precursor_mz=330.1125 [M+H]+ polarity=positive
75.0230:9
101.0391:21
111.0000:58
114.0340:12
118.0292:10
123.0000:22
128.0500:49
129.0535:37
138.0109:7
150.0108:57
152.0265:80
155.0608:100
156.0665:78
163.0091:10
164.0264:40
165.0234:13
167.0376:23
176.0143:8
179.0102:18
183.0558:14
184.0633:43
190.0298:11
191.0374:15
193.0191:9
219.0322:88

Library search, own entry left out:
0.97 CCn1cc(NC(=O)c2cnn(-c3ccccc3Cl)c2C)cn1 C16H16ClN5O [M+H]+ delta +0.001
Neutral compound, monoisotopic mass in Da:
329.1043
What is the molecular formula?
C16H16ClN5O
Can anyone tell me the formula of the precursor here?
C16H17ClN5O+
Formula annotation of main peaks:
219.0322 C11H8ClN2O+; 155.0608 C10H7N2+; 111.0000 C6H4Cl+
2D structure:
Cc1nn(C)cc1NC(=O)c1cnn(-c2ccccc2Cl)c1C
Instrument:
Bruker timsTOF Pro 2
Which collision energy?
60 eV
CCS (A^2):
185.8
